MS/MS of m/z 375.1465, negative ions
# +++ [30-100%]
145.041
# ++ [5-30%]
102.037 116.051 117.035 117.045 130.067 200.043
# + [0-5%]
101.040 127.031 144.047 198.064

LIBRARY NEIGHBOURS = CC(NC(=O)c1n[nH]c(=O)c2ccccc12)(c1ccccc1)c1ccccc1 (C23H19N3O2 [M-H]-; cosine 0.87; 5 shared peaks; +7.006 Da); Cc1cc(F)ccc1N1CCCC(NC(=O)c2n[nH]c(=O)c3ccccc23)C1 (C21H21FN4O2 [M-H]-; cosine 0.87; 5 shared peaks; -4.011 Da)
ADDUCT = [M-H]-
NEUTRAL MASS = 376.1535
FORMULA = C21H20N4O3
FRAGMENTS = 145.041 C8H5N2O-, 130.067 C9H8N-, 117.045 C7H5N2-, 116.051 C8H6N-, 102.037 C7H4N-
SMILES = CC(NC(=O)c1n[nH]c(=O)c2ccccc12)C(=O)N1c2ccccc2CC1C
INSTRUMENT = Bruker timsTOF Pro 2
COLLISION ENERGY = 60 eV
CCS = 196.9
